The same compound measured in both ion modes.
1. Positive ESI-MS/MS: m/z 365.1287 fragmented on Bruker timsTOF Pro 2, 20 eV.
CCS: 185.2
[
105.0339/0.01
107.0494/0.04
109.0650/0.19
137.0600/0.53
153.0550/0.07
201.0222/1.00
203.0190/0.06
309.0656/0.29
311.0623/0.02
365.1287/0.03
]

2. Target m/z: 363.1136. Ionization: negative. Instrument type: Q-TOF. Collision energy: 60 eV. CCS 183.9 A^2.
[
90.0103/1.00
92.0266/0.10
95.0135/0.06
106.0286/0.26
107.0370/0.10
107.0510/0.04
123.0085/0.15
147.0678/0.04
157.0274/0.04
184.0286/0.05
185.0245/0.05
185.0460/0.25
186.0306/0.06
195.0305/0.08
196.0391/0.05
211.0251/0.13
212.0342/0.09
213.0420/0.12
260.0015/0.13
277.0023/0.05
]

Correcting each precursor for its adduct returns 364.1214 from 365.1287 as [M+H]+, 364.1209 from 363.1136 as [M-H]-.
- Deduce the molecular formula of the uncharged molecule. C16H20N4O4S
- Fragmentation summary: from the [M+H]+ precursor, 309.0656 C12H13N4O4S+, 201.0222 C8H9O4S+, 137.0600 C8H9O2+, 109.0650 C7H9O+, 107.0494 C7H7O+
- Inferred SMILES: O=S(=O)(Nc1nn(C(C)(C)C)cc1C#N)c1cc(OC)ccc1OC
